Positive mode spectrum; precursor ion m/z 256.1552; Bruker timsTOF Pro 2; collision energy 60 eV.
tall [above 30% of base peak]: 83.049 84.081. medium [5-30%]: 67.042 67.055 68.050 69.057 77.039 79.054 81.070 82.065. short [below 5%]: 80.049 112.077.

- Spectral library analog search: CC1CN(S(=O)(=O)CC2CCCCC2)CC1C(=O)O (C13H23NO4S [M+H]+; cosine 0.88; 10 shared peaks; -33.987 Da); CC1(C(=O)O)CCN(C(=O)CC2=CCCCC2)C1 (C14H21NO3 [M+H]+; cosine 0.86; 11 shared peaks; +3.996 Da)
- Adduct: [M+H]+
- Elemental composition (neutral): C13H21NO4
- Which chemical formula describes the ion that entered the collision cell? C13H22NO4+
- Can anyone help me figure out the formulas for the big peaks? 84.081 C5H10N+, 83.049 C5H7O+, 82.065 C5H8N+, 79.054 C6H7+, 68.050 C4H6N+
- Inferred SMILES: CC1(C(=O)O)CCN(C(=O)CC2CCOCC2)C1
